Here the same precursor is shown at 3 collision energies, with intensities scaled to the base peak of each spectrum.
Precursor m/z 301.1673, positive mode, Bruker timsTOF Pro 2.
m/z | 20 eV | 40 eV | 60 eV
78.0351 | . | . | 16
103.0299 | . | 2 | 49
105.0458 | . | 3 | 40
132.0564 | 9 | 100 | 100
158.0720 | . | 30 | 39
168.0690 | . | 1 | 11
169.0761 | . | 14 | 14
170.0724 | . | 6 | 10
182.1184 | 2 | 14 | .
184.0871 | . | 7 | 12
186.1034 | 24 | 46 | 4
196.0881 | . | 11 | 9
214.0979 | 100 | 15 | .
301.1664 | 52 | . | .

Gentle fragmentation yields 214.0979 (C12H12N3O+) as the main ion, while stronger fragmentation makes 132.0564 (C7H6N3+) the main ion.
So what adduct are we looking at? [M+H]+
For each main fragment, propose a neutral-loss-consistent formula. 214.0979 C12H12N3O+; 196.0881 C12H10N3+; 186.1034 C11H12N3+; 184.0871 C11H10N3+; 182.1184 C10H16NO2+; 169.0761 C11H9N2+; 168.0690 C11H8N2+; 158.0720 C9H8N3+
Molecular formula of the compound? C16H20N4O2
Which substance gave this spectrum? 2-[4-(morpholine-4-carbonyl)piperidin-1-yl]pyridine-3-carbonitrile
Annotated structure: N#Cc1cccnc1N1CCC(C(=O)N2CCOCC2)CC1
